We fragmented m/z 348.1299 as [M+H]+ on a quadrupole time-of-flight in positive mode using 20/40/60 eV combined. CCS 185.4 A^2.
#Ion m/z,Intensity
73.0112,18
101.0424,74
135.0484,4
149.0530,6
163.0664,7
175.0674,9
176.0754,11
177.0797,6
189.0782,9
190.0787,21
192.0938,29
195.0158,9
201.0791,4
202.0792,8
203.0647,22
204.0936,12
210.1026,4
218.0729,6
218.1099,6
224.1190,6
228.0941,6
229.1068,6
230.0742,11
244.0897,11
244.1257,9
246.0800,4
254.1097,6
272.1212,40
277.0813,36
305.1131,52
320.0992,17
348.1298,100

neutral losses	C2H4 (ethylene) to 320.0992
formula	C16H18FN5OS
smiles	CSC1(C(=O)Nc2cc(-n3nnnc3C3CC3)ccc2F)CCC1
